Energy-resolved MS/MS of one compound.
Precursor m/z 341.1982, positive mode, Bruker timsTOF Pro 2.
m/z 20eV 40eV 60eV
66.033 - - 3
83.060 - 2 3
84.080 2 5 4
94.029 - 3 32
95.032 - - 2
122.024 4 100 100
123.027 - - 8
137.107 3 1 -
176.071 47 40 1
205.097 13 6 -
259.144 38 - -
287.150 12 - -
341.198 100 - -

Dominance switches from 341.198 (C19H25N4O2+) to 122.024 (C6H4NO2+) across the collision energy range.
1. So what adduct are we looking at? [M+H]+
2. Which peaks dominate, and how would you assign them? 287.150 C15H19N4O2+; 259.144 C15H19N2O2+; 205.097 C11H13N2O2+; 176.071 C10H10NO2+; 122.024 C6H4NO2+; 94.029 C5H4NO+
3. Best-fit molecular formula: C19H24N4O2
4. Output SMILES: Cc1nccn1C1CCCN(C(=O)c2ccc(OCC3CC3)nc2)C1
5. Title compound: 2-(cyclopropylmethoxy)-5-[3-(2-methyl-1H-imidazol-1-yl)piperidine-1-carbonyl]pyridine
